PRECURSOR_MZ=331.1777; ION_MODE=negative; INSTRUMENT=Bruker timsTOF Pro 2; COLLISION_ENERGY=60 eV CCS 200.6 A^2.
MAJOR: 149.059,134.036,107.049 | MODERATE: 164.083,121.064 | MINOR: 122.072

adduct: [M-H]-
formula: C17H24N4O3
precursor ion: C17H23N4O3-
smiles: c1cc(N(C)C(C)=O)ncc1NC(=O)NC1CCCC2OCCC12
